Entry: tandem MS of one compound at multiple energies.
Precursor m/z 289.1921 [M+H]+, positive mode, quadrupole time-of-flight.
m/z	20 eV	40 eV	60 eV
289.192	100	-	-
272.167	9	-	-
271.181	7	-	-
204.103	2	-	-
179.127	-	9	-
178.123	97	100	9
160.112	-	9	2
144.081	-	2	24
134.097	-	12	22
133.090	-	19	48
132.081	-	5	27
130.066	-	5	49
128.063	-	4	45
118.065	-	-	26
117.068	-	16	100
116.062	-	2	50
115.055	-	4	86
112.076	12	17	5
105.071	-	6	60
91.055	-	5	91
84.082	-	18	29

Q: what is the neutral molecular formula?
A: C17H24N2O2
Q: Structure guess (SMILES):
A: Cc1ccccc1C1CN(C(=O)C2CCCC2N)CCO1
